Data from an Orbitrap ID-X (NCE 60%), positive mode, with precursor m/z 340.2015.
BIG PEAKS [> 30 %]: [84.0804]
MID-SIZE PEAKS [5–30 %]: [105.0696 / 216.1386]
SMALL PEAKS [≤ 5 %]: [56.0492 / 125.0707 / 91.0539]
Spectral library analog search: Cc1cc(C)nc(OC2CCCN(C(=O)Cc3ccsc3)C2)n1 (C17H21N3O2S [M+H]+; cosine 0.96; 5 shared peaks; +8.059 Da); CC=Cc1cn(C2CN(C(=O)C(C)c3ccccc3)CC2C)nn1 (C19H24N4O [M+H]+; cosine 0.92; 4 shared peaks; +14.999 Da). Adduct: [M+H]+. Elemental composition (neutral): C20H25N3O2. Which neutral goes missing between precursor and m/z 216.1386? C6H8N2O. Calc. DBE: 10. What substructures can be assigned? amide; benzene ring; piperidine; pyrimidine. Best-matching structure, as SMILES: c1ccccc1CCC(=O)N1CCCC(Oc2nc(C)cc(C)n2)C1.
